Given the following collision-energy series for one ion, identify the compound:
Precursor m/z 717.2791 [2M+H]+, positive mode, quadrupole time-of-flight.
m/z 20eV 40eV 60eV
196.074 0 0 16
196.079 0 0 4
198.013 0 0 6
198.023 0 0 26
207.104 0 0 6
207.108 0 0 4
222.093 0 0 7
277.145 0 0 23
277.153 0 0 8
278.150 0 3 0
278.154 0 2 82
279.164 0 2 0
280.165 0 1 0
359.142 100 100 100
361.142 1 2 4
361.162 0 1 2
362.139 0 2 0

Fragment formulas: 359.142 C19H23N2O3S+; 278.154 C19H20NO+; 198.023 C8H8NO3S+
So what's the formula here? C19H22N2O3S
Structure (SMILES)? Cc1ccc(S(N)(=O)=O)c(C(=O)N2CC(C(C)C)c3ccccc32)c1
